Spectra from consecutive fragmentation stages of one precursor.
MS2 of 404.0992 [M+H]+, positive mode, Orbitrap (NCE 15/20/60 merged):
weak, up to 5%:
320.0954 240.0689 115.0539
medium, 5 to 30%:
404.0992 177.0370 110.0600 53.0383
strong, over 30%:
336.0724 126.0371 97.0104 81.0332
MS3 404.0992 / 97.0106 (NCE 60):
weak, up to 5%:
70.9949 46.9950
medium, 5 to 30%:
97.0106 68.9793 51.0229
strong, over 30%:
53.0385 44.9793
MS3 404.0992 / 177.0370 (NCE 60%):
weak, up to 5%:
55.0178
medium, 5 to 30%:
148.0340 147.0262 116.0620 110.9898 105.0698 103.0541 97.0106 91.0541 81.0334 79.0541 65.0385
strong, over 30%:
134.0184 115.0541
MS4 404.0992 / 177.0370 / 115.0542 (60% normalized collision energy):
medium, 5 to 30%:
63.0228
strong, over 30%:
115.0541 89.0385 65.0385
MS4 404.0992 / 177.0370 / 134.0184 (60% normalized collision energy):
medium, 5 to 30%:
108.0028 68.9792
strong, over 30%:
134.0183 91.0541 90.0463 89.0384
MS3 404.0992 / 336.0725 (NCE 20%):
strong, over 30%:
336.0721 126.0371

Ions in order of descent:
C20H22NO4S2+, minus C15H17NO4S gives C5H5S+
C20H22NO4S2+, minus C10H13NO3S gives C10H9OS+, minus CH2OS gives C9H7+
C20H22NO4S2+, minus C10H13NO3S gives C10H9OS+, minus C2H3O gives C8H6S+
C20H22NO4S2+, minus C4H4O gives C16H18NO3S2+
Formula: C20H21NO4S2
Smiles: CS(=O)(=O)c1ccc(CCC(=O)N(Cc2ccsc2)Cc2ccco2)cc1
